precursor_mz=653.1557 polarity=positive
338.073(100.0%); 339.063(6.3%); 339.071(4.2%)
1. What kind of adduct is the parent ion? [2M+Na]+
2. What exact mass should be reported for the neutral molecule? 315.0831
3. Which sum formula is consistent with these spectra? C13H12F3N3O3
4. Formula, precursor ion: C26H24F6N6NaO6+
5. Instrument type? Bruker timsTOF Pro 2
6. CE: 60 eV
7. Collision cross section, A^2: 228.6
